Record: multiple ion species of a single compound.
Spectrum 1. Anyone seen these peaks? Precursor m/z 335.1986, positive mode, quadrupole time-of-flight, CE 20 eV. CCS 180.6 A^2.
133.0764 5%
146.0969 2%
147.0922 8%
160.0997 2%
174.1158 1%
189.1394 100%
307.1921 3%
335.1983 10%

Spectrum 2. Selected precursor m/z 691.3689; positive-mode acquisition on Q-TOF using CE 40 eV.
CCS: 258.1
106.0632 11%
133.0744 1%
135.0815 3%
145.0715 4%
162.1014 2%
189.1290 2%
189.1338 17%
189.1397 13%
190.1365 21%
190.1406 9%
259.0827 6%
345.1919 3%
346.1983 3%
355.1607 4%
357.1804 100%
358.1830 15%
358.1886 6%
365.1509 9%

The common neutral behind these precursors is 334.1913 from 335.1986 as [M+H]+; 334.1898 from 691.3689 as [2M+Na]+.
1. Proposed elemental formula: C19H22N6
2. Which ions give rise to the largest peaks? from the [M+H]+ precursor, 189.1394 C12H17N2+, 147.0922 C9H11N2+, 133.0764 C8H9N2+
3. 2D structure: CC1CN(C)c2ccccc2N(Cc2nnnn2-c2ccccc2)C1
